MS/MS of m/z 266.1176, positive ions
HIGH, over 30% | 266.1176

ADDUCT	[M+H]+
FORMULA	C17H15NO2
INSTRUMENT	Orbitrap ID-X
COLLISION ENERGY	NCE 20%
